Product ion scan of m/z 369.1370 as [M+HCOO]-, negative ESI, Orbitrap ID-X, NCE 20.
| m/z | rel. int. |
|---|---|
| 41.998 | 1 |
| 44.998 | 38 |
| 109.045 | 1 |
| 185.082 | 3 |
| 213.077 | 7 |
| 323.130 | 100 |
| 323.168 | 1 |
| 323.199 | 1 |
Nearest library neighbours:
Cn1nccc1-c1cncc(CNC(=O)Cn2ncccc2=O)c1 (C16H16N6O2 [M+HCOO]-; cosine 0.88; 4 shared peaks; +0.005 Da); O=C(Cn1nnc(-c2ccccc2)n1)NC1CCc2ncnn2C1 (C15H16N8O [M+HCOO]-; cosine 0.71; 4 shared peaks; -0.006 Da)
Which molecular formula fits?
C18H17FN4O
Groups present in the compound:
amide, benzene ring, pyridine, pyrazole, aryl fluoride
Report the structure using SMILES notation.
Cn1nccc1-c1cncc(CNC(=O)Cc2ccc(F)cc2)c1
